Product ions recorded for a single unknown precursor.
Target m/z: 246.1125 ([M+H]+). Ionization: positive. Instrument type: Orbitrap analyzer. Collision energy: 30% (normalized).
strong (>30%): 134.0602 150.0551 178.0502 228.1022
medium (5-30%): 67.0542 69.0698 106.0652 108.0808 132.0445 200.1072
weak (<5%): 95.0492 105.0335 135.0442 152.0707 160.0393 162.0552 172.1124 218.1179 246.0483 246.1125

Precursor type [M+H]+; M(neutral) = 246.1125 - 1.0073 = 245.1052 Da.
Against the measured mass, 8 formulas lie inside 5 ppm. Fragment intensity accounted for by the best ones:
C14H15NO3 +0.1 ppm, 100%
C6H17ClFN5O2 -1.0 ppm, 46%
C8H16N5O2P +4.3 ppm, 41%
In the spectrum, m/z 218.1179 is attributed to C13H16NO2+ from C14H15NO3, which C6H17ClFN5O2 cannot reproduce.
Going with C14H15NO3 here - most fragments fit it, +0.1 ppm off, RDBE 8.
Main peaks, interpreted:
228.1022 C14H14NO2+, loss of water (H2O)
200.1072 C13H14NO+, loss of formic acid (or H2O + CO) (CH2O2)
178.0502 C9H8NO3+, loss of C5H8
150.0551 C8H8NO2+, loss of C6H8O
134.0602 C8H8NO+, loss of C6H8O2
132.0445 C8H6NO+, loss of C6H10O2
67.0542 C5H7+, loss of C9H9NO3
Which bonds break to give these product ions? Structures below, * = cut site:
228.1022 *C(=O)c1cc(NC(=O)C2CC=CC2)ccc1C
200.1072 *c1cc(NC(=O)C2CC=CC2)ccc1C
178.0502 *C(=O)Nc1ccc(C)c(C(=O)O)c1
150.0551 *Nc1ccc(C)c(C(=O)O)c1
Taken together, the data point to Cc1ccc(NC(=O)C2CC=CC2)cc1C(=O)O (C14H15NO3).
